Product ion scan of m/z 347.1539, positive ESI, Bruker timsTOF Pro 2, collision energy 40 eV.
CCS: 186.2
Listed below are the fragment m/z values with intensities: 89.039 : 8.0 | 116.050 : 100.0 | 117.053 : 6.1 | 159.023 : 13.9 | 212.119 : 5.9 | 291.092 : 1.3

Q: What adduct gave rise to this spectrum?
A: [M+H]+
Q: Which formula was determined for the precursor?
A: C17H23N4O2S+
Q: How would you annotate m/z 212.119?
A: C13H14N3+
Q: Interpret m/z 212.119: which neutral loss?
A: C4H9NO2S
Q: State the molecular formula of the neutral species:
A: C17H22N4O2S
Q: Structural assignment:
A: Cc1nn(Cc2cccc(C#N)c2)c(C)c1S(=O)(=O)NC(C)(C)C
Q: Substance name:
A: N-tert-butyl-1-[(3-cyanophenyl)methyl]-3,5-dimethyl-1H-pyrazole-4-sulfonamide
